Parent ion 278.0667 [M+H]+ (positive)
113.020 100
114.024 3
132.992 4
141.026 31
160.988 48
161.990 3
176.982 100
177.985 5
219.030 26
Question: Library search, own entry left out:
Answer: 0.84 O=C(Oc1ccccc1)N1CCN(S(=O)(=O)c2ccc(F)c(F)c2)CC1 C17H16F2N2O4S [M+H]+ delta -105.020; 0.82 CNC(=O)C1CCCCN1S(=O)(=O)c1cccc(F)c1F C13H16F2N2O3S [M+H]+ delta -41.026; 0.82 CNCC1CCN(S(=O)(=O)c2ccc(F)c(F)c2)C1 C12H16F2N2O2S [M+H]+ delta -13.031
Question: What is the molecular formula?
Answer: C11H13F2NO3S
Question: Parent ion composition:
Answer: C11H14F2NO3S+
Question: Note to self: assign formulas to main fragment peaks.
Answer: 219.030 C9H9F2O2S+, 176.982 C6H3F2O2S+, 160.988 C6H3F2OS+, 113.020 C6H3F2+
Question: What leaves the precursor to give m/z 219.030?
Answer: C2H5NO
Question: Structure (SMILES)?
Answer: CC(=O)NCCCS(=O)(=O)c1ccc(F)c(F)c1
Question: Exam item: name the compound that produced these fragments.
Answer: N-[3-(3,4-difluorobenzenesulfonyl)propyl]acetamide
Question: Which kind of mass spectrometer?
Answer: Bruker timsTOF Pro 2
Question: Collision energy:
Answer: 40 eV
Question: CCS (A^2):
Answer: 156.7
